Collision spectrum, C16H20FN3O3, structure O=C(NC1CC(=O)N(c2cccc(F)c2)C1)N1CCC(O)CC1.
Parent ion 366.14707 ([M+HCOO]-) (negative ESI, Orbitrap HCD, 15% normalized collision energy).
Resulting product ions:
[
44.99764:41
176.05083:6
320.14048:100
]
